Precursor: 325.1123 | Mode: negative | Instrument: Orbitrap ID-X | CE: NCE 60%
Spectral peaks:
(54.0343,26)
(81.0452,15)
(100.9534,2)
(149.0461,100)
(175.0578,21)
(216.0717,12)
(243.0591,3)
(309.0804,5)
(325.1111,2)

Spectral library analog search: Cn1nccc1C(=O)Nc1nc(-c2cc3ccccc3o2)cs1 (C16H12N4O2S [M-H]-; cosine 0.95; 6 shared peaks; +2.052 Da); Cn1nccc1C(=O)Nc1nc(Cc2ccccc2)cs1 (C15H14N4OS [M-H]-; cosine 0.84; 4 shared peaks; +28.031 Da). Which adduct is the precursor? [M-H]-. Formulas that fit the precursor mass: C17H18N4OS (-1.7 ppm), C14H24F2O2S2 (+3.1 ppm), C12H21F2N2O4P (-3.4 ppm), C18H19N2O2P (+3.6 ppm), C10H20F5N2O2P (+4.1 ppm); 24 CHNOPSFCl formulas within 5 ppm. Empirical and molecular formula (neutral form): C17H18N4OS. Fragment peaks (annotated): 309.0804 C16H13N4OS-, 243.0591 C13H11N2OS-, 216.0717 C12H12N2S-, 81.0452 C4H5N2-. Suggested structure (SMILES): CC(C)c1ccc(-c2csc(NC(=O)c3ccnn3C)n2)cc1.
